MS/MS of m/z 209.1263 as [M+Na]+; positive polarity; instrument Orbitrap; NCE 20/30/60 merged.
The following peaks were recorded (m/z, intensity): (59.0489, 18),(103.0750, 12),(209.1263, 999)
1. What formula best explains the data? C9H18N2O2
2. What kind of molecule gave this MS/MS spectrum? Carboxylic acids and derivatives / Carboxylic acid derivatives
3. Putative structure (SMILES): CC(=O)NCCCCCNC(C)=O
4. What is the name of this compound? N-(5-acetamidopentyl)acetamide
